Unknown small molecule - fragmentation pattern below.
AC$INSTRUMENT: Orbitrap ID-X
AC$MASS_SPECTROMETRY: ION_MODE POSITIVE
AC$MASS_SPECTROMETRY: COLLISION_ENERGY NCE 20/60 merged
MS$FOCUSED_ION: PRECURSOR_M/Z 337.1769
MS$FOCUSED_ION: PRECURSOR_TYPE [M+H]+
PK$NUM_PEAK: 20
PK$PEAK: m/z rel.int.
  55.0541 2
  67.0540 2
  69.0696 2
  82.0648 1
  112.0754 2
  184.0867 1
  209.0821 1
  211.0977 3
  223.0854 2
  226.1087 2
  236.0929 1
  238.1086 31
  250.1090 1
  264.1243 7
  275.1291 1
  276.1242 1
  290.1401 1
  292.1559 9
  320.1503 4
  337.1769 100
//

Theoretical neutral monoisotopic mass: 336.1699
Which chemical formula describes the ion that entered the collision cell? C18H21N6O+
Determine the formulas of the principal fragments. 320.1503 C18H18N5O+, 292.1559 C17H18N5+, 264.1243 C15H14N5+, 238.1086 C13H12N5+
Assign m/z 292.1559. C17H18N5+
Which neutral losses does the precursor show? H3N (ammonia) to 320.1503, CH3NO (formamide (or NH3 + CO)) to 292.1559
Proposed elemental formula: C18H20N6O
Sum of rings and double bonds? 12
Which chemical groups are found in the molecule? amide; aniline nitrogen; benzene ring; piperidine; pyrazole; pyrimidine
Structure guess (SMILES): Cc1ccccc1-n1ncc2c(N3CCC(C(N)=O)CC3)ncnc21
